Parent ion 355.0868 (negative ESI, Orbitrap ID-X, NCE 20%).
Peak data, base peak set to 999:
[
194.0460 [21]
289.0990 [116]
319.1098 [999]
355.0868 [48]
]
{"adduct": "[M+Cl]-", "neutral_losses": "ClH (hydrogen chloride) to 319.1098", "formula": "C16H17FN2O4", "rdbe": "9", "groups": "amide; alcohol; methoxy; benzene ring; pyridine; aryl fluoride", "smiles": "COc1cn(CC(=O)NCc2ccc(F)cc2)c(CO)cc1=O"}
